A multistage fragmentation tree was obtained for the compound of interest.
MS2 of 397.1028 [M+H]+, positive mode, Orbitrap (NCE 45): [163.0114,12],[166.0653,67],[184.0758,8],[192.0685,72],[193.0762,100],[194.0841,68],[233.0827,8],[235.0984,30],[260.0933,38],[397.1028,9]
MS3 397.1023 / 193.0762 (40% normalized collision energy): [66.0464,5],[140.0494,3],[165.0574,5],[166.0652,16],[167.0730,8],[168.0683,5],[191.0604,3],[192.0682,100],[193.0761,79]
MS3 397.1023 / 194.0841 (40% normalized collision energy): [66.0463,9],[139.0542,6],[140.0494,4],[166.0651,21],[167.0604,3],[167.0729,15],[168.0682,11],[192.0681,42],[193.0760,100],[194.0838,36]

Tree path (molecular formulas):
C19H12F3N6O+, minus C6H3F3N4O gives C13H9N2+
Candidate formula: C19H11F3N6O. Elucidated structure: FC(F)(F)c1cc(Oc2ccc(-n3ncc4ccccc43)cc2)n2ncnc2n1.
